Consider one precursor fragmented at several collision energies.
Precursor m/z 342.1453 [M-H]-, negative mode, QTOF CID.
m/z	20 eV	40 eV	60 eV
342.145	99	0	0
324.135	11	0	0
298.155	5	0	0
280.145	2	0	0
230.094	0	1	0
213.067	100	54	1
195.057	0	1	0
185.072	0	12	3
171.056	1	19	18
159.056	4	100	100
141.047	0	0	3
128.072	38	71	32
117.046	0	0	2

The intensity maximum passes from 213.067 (C12H9N2O2-) at low energy to 159.056 (C9H7N2O-) at high energy.
FRAGMENTS	324.135 C18H18N3O3-; 213.067 C12H9N2O2-; 185.072 C11H9N2O-; 171.056 C10H7N2O-; 159.056 C9H7N2O-; 128.072 C6H10NO2-
FORMULA	C18H21N3O4
SMILES	O=C(CCCc1nc2ccccc2c(=O)[nH]1)NC1(C(=O)O)CCCC1
